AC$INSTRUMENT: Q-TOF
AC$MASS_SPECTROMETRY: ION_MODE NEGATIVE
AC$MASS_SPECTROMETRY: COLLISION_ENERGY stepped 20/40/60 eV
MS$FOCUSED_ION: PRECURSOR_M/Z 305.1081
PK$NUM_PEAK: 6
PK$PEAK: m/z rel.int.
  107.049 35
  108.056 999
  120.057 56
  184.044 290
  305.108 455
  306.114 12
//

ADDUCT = [M-H]-
NEUTRAL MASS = 306.1150
FORMULA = C14H18N4O2S
FRAGMENTS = 184.044 C8H10NO2S-, 120.057 C6H6N3-, 108.056 C5H6N3-
SMILES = Cc1ccc(S(=O)(=O)N2CCCC2c2ncn[nH]2)c(C)c1
NAME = 5-[(2S)-1-(2,4-dimethylbenzenesulfonyl)pyrrolidin-2-yl]-1H-1,2,4-triazole
